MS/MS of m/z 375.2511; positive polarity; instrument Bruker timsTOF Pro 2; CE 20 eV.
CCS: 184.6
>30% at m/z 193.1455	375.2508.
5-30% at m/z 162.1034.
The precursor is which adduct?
[M+H]+
Neutral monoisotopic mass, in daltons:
374.2430
Molecular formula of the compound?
C19H30N6O2
How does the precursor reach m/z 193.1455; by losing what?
C9H14N2O2
2D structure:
CC(=O)N1CCCC(CNC(=O)N(C)C2CCCN(c3cccnn3)C2)C1
